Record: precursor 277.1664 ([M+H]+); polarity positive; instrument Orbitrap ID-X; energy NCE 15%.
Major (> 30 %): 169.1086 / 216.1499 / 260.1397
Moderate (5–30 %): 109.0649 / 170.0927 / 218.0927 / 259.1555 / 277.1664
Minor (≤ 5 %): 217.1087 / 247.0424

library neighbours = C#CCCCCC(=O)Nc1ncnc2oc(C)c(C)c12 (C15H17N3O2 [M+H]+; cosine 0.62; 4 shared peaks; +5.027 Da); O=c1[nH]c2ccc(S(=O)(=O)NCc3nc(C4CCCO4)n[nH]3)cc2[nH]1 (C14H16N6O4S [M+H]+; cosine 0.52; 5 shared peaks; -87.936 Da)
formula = C14H20N4O2
fragments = 260.1397 C14H18N3O2+, 216.1499 C13H18N3+, 169.1086 C7H13N4O+
rdbe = 7
smiles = CC#CCCCC(=O)Nc1c(C(N)=O)n[nH]c1C(C)C
